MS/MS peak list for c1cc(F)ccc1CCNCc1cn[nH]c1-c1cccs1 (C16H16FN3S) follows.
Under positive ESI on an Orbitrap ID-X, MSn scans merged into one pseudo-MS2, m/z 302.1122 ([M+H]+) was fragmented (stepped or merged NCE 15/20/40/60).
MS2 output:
163.0323 100 [C8H7N2S+]
136.0215 22
134.0059 19 [C7H4NS+]
119.0604 18
65.0386 13
109.0106 10
62.0184 8
92.0495 7
110.0059 7
146.0059 5 [C8H4NS+]
91.0542 4 [C7H7+]
123.0137 3
44.9794 3
54.0338 2 [C3H4N+]
122.0059 2
82.9950 2 [C4H3S+]
